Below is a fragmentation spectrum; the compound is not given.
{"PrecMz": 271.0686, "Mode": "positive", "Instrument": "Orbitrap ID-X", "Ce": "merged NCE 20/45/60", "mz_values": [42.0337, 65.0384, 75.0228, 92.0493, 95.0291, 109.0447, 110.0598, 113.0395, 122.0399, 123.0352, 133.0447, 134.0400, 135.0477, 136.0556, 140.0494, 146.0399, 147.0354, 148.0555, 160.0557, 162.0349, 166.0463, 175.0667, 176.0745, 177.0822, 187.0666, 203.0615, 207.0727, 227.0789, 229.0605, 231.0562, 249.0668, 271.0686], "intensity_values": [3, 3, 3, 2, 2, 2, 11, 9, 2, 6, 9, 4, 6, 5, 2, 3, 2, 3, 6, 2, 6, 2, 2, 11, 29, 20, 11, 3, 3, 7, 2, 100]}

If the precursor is [M+H]+, then M = 271.0686 - 1.0073 = 270.0613 Da.
Even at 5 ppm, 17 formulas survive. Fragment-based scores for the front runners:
C12H9F3N2O2 -1.1 ppm, 94%
C7H10ClF3N6 +2.1 ppm, 75%
C15H8F2N2O +3.2 ppm, 86%
C8H16FN2O3PS +3.7 ppm, 65%
C12H9F3N2O2 accounts for m/z 177.0822 as C10H10FN2+, something the runner-up C15H8F2N2O cannot do.
Most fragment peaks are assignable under C12H9F3N2O2, so it is kept (-1.1 ppm, RDBE 8).
Fragment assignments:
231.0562 C12H8FN2O2+, loss of F2H2
227.0789 C11H10F3N2+, loss of carbon dioxide (CO2)
207.0727 C11H9F2N2+, loss of CHFO2
203.0615 C11H8FN2O+, loss of CH2F2O
187.0666 C11H8FN2+, loss of CH2F2O2
177.0822 C10H10FN2+, loss of C2F2O2
160.0557 C10H7FN+, loss of C2H3F2NO2
75.0228 C6H3+, loss of C6H7F3N2O2
The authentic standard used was 5-(difluoromethyl)-1-(3-fluorophenyl)-3-methyl-1H-pyrazole-4-carboxylic acid, C12H9F3N2O2, SMILES Cc1nn(-c2cccc(F)c2)c(C(F)F)c1C(=O)O.
